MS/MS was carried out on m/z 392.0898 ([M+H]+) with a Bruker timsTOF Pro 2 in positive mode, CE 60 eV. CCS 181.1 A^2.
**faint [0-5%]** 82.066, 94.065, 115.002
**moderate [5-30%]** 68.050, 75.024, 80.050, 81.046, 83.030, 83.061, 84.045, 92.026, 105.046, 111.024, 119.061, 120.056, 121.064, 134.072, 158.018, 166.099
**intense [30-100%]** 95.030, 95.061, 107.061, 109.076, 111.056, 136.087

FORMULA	C15H16F3N3O4S
SMILES	Cn1cc(C2CN(S(=O)(=O)c3ccccc3OC(F)(F)F)CCO2)cn1
